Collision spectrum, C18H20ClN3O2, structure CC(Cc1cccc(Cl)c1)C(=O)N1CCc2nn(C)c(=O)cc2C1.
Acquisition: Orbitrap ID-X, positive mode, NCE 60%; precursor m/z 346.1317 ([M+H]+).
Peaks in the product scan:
80.049:2[C5H6N+] 91.054:5[C7H7+] 92.057:4 107.060:4[C6H7N2+] 108.044:3[C6H6NO+] 119.085:15[C9H11+] 120.044:3[C7H6NO+] 120.089:18 125.015:100[C7H6Cl+] 135.055:3[C7H7N2O+] 137.071:3[C7H9N2O+] 149.071:2[C8H9N2O+] 150.066:4[C7H8N3O+] 163.074:5 164.082:72[C8H10N3O+] 165.090:10[C8H11N3O+] 166.098:6[C8H12N3O+] 192.077:4[C9H10N3O2+]
